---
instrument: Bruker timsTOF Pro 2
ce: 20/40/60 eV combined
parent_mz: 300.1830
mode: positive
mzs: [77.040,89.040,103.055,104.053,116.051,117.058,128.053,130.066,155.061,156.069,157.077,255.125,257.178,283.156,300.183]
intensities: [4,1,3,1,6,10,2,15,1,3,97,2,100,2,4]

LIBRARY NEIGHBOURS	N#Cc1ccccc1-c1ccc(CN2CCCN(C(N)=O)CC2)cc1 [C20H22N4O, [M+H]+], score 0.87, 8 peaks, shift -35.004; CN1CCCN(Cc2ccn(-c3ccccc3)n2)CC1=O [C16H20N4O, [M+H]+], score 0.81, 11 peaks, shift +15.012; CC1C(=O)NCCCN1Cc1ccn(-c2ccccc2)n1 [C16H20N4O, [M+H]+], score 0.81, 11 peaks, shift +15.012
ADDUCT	[M+H]+
FORMULA	C16H21N5O
FRAGMENTS	257.178 C15H21N4+, 157.077 C10H9N2+, 77.040 C6H5+
NEUTRAL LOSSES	CHNO (isocyanic acid) to 257.178
SMILES	NC(=O)N1CCCN(Cc2ccn(-c3ccccc3)n2)CC1
NAME	4-[(1-phenyl-1H-pyrazol-3-yl)methyl]-1,4-diazepane-1-carboxamide
